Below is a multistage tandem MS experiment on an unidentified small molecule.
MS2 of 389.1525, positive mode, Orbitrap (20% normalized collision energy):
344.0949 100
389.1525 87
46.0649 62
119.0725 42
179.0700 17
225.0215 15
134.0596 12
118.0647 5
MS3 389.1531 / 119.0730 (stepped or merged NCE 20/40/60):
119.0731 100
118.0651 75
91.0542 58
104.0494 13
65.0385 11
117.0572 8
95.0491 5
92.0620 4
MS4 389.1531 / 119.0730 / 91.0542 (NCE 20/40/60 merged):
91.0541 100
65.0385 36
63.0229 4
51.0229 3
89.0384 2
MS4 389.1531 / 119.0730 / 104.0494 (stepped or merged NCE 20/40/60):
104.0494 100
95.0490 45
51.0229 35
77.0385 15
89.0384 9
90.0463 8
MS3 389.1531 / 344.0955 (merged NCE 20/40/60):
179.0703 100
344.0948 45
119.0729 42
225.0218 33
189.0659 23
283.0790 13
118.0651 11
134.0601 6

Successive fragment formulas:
C20H25N2O4S+, minus C12H16NO4S gives C8H9N+, minus CH2N gives C7H7+
C20H25N2O4S+, minus C12H16NO4S gives C8H9N+, minus CH3 gives C7H6N+
C20H25N2O4S+, minus C2H7N gives C18H18NO4S+
Question: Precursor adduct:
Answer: [M+H]+
Question: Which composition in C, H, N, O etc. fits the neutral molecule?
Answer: C20H24N2O4S
Question: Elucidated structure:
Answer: CN(C)C(CNS(=O)(=O)c1cc(C(=O)O)cc2c1CCC2)c1ccccc1
